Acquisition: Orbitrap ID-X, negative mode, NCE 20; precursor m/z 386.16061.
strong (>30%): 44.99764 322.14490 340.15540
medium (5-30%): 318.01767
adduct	[M+HCOO]-
candidate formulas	C20H23NO4 (-0.9 ppm), C12H25ClFN5O3 (-1.7 ppm), C14H32NO2PS2 (+3.5 ppm), C14H29Cl2N3O2 (-3.7 ppm); 22 CHNOPSFCl formulas within 5 ppm
formula	C20H23NO4
smiles	c1c(OC)cc(OC)cc1C(=O)NCC1(O)CCc2ccccc2C1
